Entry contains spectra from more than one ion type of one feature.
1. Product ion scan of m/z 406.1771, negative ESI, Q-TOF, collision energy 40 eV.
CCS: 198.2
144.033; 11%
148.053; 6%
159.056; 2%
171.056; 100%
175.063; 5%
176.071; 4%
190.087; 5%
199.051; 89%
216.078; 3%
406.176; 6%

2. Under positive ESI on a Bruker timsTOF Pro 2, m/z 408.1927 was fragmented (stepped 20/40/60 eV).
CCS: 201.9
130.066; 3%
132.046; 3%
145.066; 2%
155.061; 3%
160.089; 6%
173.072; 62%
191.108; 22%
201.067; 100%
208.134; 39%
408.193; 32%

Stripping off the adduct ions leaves 407.1844 from 406.1771 as [M-H]-, 407.1854 from 408.1927 as [M+H]+.
1. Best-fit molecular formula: C23H25N3O4
2. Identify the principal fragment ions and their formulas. from the [M+H]+ precursor, 208.134 C12H18NO2+; 201.067 C11H9N2O2+; 191.108 C12H15O2+; 173.072 C10H9N2O+; 130.066 C9H8N+
3. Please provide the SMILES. c1cccc2c(=O)nc(CCC(=O)N3CCCC3c3ccc(OC)c(OC)c3)[nH]c12
4. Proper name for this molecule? 2-{3-[2-(3,4-dimethoxyphenyl)pyrrolidin-1-yl]-3-oxopropyl}-3,4-dihydroquinazolin-4-one
